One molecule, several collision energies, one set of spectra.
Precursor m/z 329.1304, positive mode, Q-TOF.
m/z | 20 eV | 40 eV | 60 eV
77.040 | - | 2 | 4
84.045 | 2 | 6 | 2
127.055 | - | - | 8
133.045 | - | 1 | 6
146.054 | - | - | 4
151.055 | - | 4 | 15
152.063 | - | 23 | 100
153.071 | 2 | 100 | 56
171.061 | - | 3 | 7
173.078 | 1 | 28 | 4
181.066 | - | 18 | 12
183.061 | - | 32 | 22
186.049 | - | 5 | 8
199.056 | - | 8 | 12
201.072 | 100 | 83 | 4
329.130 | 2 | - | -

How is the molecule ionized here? [M+H]+. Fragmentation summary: 201.072 C13H10FO+; 199.056 C13H8FO+; 183.061 C13H8F+; 173.078 C12H10F+; 151.055 C12H7+. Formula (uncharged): C18H17FN2O3. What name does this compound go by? N-{[2-(2-fluorophenoxy)phenyl]methyl}-5-oxopyrrolidine-2-carboxamide. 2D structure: O=C1CCC(C(=O)NCc2ccccc2Oc2ccccc2F)N1.
